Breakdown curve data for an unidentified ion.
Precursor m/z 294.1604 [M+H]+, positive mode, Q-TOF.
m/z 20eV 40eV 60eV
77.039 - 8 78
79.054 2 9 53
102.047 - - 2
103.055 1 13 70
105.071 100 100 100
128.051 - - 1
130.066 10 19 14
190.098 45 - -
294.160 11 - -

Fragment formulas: 190.098 C10H12N3O+; 130.066 C9H8N+; 105.071 C8H9+; 103.055 C8H7+; 79.054 C6H7+; 77.039 C6H5+. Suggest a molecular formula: C18H19N3O. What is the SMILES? CC(NC(=O)NC(C)c1ccc(C#N)cc1)c1ccccc1.
